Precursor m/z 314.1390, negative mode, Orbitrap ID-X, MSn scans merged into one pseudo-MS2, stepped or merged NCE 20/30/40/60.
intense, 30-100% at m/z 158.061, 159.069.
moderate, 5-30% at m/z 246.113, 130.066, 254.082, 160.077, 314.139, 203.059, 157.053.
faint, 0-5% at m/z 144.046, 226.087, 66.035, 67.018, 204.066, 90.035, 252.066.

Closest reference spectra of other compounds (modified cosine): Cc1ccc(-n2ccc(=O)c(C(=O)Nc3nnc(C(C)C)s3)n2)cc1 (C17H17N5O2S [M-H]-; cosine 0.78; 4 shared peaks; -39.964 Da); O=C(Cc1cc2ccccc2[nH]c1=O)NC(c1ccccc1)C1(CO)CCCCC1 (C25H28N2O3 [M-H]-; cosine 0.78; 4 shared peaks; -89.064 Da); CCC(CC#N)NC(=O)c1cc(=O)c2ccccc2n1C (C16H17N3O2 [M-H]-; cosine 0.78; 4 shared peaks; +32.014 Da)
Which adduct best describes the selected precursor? [M-H]-
Possible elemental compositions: C10H25N3O6S (-0.4 ppm), C13H21F4NO3 (+1.7 ppm), C18H21NO4 (-2.5 ppm), C11H21N7O2S (-4.7 ppm); 16 CHNOPSFCl formulas within 5 ppm
Formula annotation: C18H21NO4
Major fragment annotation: 254.082 C15H12NO3-; 246.113 C14H16NO3-; 203.059 C11H9NO3-; 160.077 C10H10NO-; 159.069 C10H9NO-; 158.061 C10H8NO-; 157.053 C10H7NO-; 130.066 C9H8N-
Any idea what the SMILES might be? CC1=C(C(=O)OC(C)C)C(c2ccco2)C2=C(CCCC2=O)N1
